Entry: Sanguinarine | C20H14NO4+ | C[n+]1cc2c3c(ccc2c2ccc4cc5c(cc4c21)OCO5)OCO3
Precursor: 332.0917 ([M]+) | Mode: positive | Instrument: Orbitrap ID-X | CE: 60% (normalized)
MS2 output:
- abundant: 216.081	218.096	244.075 [C17H10NO+]	246.091 [C17H12NO+]	274.086 [C18H12NO2+]	317.068 [C19H11NO4+]
- less abundant: 217.088	304.096 [C19H14NO3+]
